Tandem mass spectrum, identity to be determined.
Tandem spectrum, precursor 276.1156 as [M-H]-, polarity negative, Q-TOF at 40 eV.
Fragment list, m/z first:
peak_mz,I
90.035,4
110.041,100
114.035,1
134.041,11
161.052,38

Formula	C14H16FN3O2
Smiles	CN(CCC(=O)O)Cc1ccn(-c2cccc(F)c2)n1
